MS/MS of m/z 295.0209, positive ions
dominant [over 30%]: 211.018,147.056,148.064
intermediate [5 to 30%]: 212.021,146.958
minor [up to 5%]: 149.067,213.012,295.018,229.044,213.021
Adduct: [M+H]+
Candidate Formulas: C12H7F5OS (-0.5 ppm), C12H10N2O3S2 (+1.2 ppm), C8H10ClF3O6 (+6.2 ppm); 76 CHNOPSFCl formulas within 10 ppm
Formula: C12H10N2O3S2
Precursor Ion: C12H11N2O3S2+
Fragments: 211.018 C8H7N2O3S+, 148.064 C8H8N2O+, 147.056 C8H7N2O+, 146.958 C4H3O2S2+
Groups: lactam; aniline nitrogen; sulfonamide; benzene ring; thiophene
Smiles: O=C1NCc2cccc(NS(=O)(=O)c3cccs3)c21
Name: N-(3-oxo-2,3-dihydro-1H-isoindol-4-yl)thiophene-2-sulfonamide
Instrument: Bruker timsTOF Pro 2
Collision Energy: 20 eV
Ccs: 156.1
